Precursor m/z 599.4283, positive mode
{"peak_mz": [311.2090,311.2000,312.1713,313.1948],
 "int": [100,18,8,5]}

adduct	[2M+Na]+
formula	C18H28N2O
instrument	Bruker timsTOF Pro 2
collision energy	60 eV
ccs	242.9
